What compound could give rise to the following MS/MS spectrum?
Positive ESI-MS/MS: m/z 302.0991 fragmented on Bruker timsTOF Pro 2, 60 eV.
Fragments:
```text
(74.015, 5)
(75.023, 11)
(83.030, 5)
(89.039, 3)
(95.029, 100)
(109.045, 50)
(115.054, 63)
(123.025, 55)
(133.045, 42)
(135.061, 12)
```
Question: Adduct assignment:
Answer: [M+H-CH3OH]+
Question: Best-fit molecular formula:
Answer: C18H17F2NO3
Question: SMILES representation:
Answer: COC(=O)C(CNC(=O)c1ccc(F)cc1)Cc1ccc(F)cc1
Question: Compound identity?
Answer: methyl 3-[(4-fluorophenyl)formamido]-2-[(4-fluorophenyl)methyl]propanoate
